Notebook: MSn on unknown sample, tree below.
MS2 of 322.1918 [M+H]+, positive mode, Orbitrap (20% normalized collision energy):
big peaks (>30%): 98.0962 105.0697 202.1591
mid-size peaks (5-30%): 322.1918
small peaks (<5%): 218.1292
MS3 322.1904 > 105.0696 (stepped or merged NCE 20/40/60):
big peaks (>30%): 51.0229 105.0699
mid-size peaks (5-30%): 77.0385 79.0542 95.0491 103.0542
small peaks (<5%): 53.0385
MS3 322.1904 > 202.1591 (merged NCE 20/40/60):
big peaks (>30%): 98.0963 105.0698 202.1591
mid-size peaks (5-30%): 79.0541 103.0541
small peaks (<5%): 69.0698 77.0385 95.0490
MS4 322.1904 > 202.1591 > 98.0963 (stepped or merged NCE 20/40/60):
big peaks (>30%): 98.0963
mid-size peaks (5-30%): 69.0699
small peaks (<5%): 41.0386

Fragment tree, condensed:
C20H24N3O+ -(C12H15N3O)-> C8H9+
C20H24N3O+ -(C6H4N2O)-> C14H20N+ -(C8H8)-> C6H12N+
- Formula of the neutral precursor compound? C20H23N3O
- Predicted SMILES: c1ccccc1C(C)N1CCC(COc2cc(C#N)ccn2)CC1
- What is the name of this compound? 2-{[1-(1-phenylethyl)piperidin-4-yl]methoxy}pyridine-4-carbonitrile
